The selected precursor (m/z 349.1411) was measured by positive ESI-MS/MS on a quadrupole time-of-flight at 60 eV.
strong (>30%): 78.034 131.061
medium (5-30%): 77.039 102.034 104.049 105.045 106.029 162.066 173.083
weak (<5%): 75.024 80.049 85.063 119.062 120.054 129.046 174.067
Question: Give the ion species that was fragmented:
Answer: [M+H]+
Question: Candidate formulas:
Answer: C15H25O7P (+0.1 ppm), C18H16N6O2 (+1.0 ppm), C20H22F2OS (-6.1 ppm); 83 CHNOPSFCl formulas within 10 ppm
Question: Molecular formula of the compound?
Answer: C18H16N6O2
Question: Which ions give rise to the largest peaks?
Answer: 173.083 C9H9N4+, 162.066 C8H8N3O+, 131.061 C8H7N2+, 104.049 C7H6N+, 102.034 C7H4N+, 78.034 C5H4N+, 77.039 C6H5+
Question: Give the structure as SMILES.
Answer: N#Cc1ccc(NCC(=O)NCCc2noc(-c3ccccn3)n2)cc1
